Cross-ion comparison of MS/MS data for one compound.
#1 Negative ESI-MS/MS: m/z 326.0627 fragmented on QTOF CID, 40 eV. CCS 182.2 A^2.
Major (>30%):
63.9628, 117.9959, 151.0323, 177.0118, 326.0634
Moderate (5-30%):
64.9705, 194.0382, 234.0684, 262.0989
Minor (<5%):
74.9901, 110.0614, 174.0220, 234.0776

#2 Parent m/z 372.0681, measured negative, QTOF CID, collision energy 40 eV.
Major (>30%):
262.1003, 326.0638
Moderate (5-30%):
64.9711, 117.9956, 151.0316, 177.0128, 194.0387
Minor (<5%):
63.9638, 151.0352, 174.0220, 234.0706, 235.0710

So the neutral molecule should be 327.0700 from 326.0627 as [M-H]-; 327.0699 from 372.0681 as [M+HCOO]-.
Formula	C15H18ClNO3S
Fragments	from the [M+HCOO]- precursor, 326.0638 C15H17ClNO3S-; 262.1003 C15H17ClNO-; 194.0387 C10H9ClNO-; 177.0128 C10H6ClO-; 151.0316 C9H8Cl-
Smiles	O=C(NC1CCS(=O)(=O)CC1)C1CC1c1ccc(Cl)cc1
